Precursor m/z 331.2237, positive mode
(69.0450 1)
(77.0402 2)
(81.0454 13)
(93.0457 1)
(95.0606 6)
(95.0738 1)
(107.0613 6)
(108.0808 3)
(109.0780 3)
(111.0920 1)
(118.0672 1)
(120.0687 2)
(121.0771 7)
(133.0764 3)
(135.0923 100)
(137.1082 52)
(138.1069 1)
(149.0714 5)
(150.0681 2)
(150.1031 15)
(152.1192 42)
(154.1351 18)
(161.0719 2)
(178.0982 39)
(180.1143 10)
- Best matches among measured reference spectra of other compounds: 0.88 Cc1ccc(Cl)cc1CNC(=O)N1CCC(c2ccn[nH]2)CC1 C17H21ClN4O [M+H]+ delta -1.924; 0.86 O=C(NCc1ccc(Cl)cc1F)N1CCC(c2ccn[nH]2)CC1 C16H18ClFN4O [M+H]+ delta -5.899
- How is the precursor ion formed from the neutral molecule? [M+H]+
- Based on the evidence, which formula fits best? C17H26N6O
- Best-matching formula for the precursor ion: C17H27N6O+
- What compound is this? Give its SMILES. Cc1nn(C)c(C)c1CCNC(=O)N1CCC(c2ccn[nH]2)CC1
- Which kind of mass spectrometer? Bruker timsTOF Pro 2
- Which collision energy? 40 eV
- Collision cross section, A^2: 169.4
